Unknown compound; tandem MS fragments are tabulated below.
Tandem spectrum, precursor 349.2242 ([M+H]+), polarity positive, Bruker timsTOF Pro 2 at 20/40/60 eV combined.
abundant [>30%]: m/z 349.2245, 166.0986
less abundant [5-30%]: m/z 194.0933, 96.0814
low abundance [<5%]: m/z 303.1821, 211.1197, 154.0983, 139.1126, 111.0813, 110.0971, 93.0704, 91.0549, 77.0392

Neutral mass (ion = [M+H]+): 349.2242 - 1.0073 = 348.2169 Da.
Of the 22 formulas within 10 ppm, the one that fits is C18H28N4O3 (+2.2 ppm, RDBE 7).
Fragments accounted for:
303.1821 C16H23N4O2+, loss of ethanol (C2H6O)
211.1197 C9H15N4O2+, loss of C9H14O
194.0933 C9H12N3O2+, loss of C9H17NO
166.0986 C8H12N3O+, loss of C10H17NO2
96.0814 C6H10N+, loss of C12H19N3O3
93.0704 C7H9+, loss of C11H20N4O3
91.0549 C7H7+, loss of C11H22N4O3
Hit: N-{3-ethoxyspiro[3.3]heptan-1-yl}-2-{3-oxo-2H,3H,5H,6H,7H,8H,9H-[1,2,4]triazolo[4,3-a]azepin-2-yl}acetamide, C18H28N4O3, CCOC1CC(NC(=O)Cn2nc3n(c2=O)CCCCC3)C12CCC2
